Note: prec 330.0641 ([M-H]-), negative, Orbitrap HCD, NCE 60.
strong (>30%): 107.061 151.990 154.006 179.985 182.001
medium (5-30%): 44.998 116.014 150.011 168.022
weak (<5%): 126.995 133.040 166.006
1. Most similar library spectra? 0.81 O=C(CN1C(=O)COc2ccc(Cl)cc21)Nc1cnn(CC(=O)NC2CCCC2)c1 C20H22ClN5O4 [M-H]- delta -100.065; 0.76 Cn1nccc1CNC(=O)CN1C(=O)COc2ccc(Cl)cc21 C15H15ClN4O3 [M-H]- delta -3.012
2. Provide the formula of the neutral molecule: C16H14ClN3O3
3. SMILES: Cc1ccncc1NC(=O)CN1C(=O)COc2ccc(Cl)cc21
